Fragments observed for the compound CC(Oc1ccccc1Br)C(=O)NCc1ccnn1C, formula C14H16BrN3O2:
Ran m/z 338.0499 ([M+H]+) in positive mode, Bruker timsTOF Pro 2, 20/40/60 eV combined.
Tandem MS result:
81.0446:51 82.0526:61 83.0604:422 95.0605:413 96.0580:148 107.0605:22 109.0763:358 110.0715:999 120.0567:31 137.0712:28 138.1029:34 152.0820:21 166.0979:28 167.1057:257 198.9753:51 338.0505:435
